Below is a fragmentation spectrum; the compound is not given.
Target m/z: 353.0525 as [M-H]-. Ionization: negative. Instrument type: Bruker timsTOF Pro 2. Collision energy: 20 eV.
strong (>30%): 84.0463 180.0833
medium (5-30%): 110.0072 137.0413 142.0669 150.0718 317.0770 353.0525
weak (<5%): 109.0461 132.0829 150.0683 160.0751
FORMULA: C16H16ClFN2O2S
SMILES: O=C(NCc1ccc(Cl)s1)N1CCOC(c2ccccc2F)C1
NAME: N-[(5-chlorothiophen-2-yl)methyl]-2-(2-fluorophenyl)morpholine-4-carboxamide
